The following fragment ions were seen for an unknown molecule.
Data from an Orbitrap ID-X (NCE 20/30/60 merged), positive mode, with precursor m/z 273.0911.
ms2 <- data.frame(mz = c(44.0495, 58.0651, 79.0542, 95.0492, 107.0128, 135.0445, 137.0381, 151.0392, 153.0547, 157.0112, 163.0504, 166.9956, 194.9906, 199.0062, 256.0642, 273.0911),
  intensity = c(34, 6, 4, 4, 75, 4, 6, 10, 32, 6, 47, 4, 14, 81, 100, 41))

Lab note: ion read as [M+H]+, so M = 273.0911 - 1.0073 = 272.0838 Da.
Entry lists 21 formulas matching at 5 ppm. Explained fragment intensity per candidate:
C10H14FN4O2P -0.1 ppm, 65%
C9H10F2N6O2 +1.8 ppm, 84%
C11H16N2O4S +2.7 ppm, 94%
Top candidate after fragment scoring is C11H16N2O4S at +2.7 ppm with RDBE 5.
Product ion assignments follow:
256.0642 C11H14NO4S+, loss of ammonia (H3N)
199.0062 C8H7O4S+, loss of C3H10N2
107.0128 C6H3O2+, loss of C5H14N2O2S
58.0651 C3H8N+, loss of C8H9NO4S
44.0495 C2H6N+, loss of C9H11NO4S
Fragment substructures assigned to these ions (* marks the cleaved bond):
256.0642 *CCN(C)S(=O)(=O)c1ccc2c(c1)OCCO2
199.0062 *S(=O)(=O)c1ccc2c(c1)OCCO2
58.0651 *CCN(*)C
Spectrum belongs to N-(2-aminoethyl)-N-methyl-2,3-dihydro-1,4-benzodioxine-6-sulfonamide (C11H16N2O4S); structure given as c1c(S(=O)(=O)N(C)CCN)ccc2c1OCCO2.
Isomeric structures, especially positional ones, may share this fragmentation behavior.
